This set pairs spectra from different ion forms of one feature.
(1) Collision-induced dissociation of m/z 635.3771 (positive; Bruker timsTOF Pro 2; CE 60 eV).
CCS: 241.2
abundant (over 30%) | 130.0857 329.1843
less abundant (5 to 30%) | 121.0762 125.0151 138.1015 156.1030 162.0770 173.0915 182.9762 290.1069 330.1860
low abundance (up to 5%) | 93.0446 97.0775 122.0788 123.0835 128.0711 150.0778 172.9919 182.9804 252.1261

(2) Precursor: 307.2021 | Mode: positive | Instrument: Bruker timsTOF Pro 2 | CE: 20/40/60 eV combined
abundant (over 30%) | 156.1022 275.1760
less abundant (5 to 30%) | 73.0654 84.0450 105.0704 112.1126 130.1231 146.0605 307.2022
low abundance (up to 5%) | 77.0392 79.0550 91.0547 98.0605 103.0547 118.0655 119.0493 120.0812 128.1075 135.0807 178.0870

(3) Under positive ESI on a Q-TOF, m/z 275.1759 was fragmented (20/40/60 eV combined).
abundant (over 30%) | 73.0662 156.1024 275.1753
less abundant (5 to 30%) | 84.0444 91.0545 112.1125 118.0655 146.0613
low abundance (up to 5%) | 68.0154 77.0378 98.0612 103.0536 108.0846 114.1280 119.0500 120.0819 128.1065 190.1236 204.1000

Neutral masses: 306.1939 from 635.3771 as [2M+Na]+, 306.1948 from 307.2021 as [M+H]+, 306.1948 from 275.1759 as [M+H-CH3OH]+.
What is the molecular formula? C17H26N2O3
Assign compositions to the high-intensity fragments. from the [2M+Na]+ precursor, 329.1843 C17H26N2NaO3+, 156.1030 C8H14NO2+, 130.0857 C6H12NO2+, 128.0711 C6H10NO2+, 121.0762 C7H9N2+
Name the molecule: N-{[2-(methoxymethyl)phenyl]methyl}-2,2,6-trimethylmorpholine-4-carboxamide
Q: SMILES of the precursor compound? COCc1ccccc1CNC(=O)N1CC(C)OC(C)(C)C1
